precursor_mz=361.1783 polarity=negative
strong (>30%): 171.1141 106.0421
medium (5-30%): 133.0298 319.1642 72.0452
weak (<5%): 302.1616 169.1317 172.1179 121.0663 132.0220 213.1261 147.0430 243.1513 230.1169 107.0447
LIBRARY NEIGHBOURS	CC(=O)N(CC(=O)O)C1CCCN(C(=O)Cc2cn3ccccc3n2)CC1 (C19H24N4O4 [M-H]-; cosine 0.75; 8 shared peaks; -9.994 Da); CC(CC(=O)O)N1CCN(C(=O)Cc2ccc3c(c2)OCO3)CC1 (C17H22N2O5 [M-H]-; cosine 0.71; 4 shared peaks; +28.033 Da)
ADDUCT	[M-H]-
CANDIDATE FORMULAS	C12H23F5N6O (+0.6 ppm), C10H28FN6O5P (+3.6 ppm), C19H26N2O5 (+3.9 ppm), C11H25F3N6O4 (-9.3 ppm), C18H32Cl2N2O (-9.9 ppm); 56 CHNOPSFCl formulas within 10 ppm
FORMULA	C19H26N2O5
GROUPS	carboxylic acid; amide; methoxy; benzene ring
SMILES	COc1ccccc1CC(=O)N1CCCC(N(CC(=O)O)C(C)=O)CC1
INSTRUMENT	Bruker timsTOF Pro 2
COLLISION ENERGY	40 eV
CCS	191.2
